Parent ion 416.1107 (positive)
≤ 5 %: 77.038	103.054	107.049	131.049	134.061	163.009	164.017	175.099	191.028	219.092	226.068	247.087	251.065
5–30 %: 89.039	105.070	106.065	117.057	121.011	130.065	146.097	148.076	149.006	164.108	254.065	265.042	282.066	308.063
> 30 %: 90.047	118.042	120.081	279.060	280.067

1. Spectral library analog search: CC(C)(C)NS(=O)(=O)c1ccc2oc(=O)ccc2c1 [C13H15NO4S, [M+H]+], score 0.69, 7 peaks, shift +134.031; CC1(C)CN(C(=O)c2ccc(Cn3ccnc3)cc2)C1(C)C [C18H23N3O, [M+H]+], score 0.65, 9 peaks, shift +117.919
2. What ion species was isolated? [M+H]+
3. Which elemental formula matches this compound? C20H21N3O3S2
4. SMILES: O=C(NCCCO)c1ccc(CSc2nc3sc4c(c3c(=O)[nH]2)CCC4)cc1
5. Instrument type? Bruker timsTOF Pro 2
6. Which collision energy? 60 eV
7. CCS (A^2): 194.0
